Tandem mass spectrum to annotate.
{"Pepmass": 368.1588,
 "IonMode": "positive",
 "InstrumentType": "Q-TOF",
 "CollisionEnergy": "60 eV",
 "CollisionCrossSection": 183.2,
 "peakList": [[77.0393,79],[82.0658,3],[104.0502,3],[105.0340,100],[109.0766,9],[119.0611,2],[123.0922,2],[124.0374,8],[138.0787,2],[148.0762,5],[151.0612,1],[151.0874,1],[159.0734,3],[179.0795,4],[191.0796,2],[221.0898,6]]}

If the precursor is [M+H]+, then M = 368.1588 - 1.0073 = 367.1515 Da.
Mass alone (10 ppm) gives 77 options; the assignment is C18H20F3N3O2, error +2.1 ppm, RDBE 9.
So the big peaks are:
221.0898 C9H12F3N2O+, loss of C9H9NO
179.0795 C7H10F3N2+, loss of C11H11NO2
148.0762 C9H10NO+, loss of C9H11F3N2O
105.0340 C7H5O+, loss of C11H16F3N3O; benzoyl
Product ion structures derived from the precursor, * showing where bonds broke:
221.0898 *OCC(*)c1c(C)nn(CC(F)(F)F)c1C
179.0795 *c1c(C)nn(CC(F)(F)F)c1C
148.0762 *CCN(*)C(=O)c1ccccc1
105.0340 *C(=O)c1ccccc1
Conclusion: 4-benzoyl-3-[3,5-dimethyl-1-(2,2,2-trifluoroethyl)-1H-pyrazol-4-yl]morpholine, C18H20F3N3O2, c1(C)c(C2COCCN2C(=O)c2ccccc2)c(C)nn1CC(F)(F)F.
This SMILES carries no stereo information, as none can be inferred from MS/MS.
